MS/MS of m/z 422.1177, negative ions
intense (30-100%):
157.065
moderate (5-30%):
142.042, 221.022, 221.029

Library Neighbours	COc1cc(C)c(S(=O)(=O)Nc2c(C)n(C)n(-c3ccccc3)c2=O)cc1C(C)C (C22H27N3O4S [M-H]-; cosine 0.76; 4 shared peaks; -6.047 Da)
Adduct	[M-H]-
Formula	C22H21N3O4S
Smiles	COc1ccc(S(=O)(=O)Nc2c(C)n(C)n(-c3ccccc3)c2=O)c2ccccc12
Name	N-(1,5-dimethyl-3-oxo-2-phenyl-2,3-dihydro-1H-pyrazol-4-yl)-4-methoxynaphthalene-1-sulfonamide
Instrument	Bruker timsTOF Pro 2
Collision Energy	40 eV
Ccs	281.0
